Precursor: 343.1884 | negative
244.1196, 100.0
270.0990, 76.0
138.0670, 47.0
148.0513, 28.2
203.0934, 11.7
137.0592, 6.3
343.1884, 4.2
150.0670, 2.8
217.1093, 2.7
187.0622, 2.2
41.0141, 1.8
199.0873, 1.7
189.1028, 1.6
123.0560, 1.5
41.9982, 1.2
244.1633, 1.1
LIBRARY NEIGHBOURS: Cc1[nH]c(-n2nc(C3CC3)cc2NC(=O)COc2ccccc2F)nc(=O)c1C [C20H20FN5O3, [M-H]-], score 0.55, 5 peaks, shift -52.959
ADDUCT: [M-H]-
NEUTRAL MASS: 344.1961
CANDIDATE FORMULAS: C17H24N6O2 (-1.2 ppm), C9H26ClFN10O (-2.0 ppm), C14H30F2N2O3S (+3.4 ppm), C12H27F3N6S (-3.8 ppm); 17 CHNOPSFCl formulas within 5 ppm
FORMULA: C17H24N6O2
FRAGMENTS: 270.0990 C13H12N5O2-; 244.1196 C12H14N5O-; 148.0513 C7H6N3O-
SMILES: Cc1nc(-n2nc(C3CC3)cc2NC(=O)NC(C)(C)C)[nH]c(=O)c1C
INSTRUMENT: Orbitrap ID-X
COLLISION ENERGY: stepped or merged NCE 20/30/60
